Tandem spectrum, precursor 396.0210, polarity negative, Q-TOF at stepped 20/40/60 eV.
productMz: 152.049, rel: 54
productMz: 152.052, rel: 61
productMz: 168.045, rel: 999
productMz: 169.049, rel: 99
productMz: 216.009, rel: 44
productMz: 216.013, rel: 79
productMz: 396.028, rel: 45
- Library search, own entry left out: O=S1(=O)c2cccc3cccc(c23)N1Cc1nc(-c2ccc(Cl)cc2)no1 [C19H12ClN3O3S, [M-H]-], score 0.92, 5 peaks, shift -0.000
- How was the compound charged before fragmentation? [M-H]-
- Monoisotopic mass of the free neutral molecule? 397.0288
- Which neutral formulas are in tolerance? C19H12ClN3O3S (-1.3 ppm), C10H14ClFN7O3PS (-1.6 ppm), C19H12Cl2F3NO (+8.7 ppm); 208 CHNOPSFCl formulas within 10 ppm
- Determine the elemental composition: C19H12ClN3O3S
- MS2 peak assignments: 216.013 C11H6NO2S-, 152.052 C11H6N-
- SMILES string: c1ccc2c3c(cccc13)N(Cc1nc(-c3cccc(Cl)c3)no1)S2(=O)=O
